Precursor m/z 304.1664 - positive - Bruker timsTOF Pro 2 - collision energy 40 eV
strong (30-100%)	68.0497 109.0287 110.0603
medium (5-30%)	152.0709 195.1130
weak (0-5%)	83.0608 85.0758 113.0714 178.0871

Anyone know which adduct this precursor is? [M+H]+. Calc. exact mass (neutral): 303.1583. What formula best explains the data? C16H21N3O3. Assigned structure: Cc1ccoc1C(=O)N1CCN(Cc2c(C)noc2C)CC1.
